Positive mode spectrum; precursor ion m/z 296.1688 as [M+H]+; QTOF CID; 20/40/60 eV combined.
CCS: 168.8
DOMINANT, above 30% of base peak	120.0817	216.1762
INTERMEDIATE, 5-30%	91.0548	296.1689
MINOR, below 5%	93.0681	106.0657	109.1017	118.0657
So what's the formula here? C16H25NO2S. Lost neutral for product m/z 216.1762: CH4O2S. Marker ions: 91.0548 = benzyl/tropylium. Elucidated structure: CC1CCCCC1CNc1ccccc1CS(C)(=O)=O.
